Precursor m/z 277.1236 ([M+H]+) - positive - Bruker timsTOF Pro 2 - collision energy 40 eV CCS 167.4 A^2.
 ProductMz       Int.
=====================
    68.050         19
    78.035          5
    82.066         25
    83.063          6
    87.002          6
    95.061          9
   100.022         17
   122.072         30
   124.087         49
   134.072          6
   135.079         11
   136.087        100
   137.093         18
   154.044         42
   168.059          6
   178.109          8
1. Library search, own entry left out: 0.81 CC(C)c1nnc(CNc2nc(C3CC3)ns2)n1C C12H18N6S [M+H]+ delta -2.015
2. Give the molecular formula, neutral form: C12H16N6S
3. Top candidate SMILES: c1(NCc2nnc(C3CC3)n2C)nc(C2CC2)ns1
